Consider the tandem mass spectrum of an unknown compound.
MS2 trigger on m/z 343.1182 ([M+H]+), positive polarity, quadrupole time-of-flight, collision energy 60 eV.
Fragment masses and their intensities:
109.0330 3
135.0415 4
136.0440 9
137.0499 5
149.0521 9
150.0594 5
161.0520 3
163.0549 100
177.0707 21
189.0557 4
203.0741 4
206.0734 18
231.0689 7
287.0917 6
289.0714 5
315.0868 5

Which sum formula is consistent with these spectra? C15H14F4N4O. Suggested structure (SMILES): O=C(c1ccc(-n2cncn2)c(F)c1)N(CC(F)(F)F)C1CCC1.
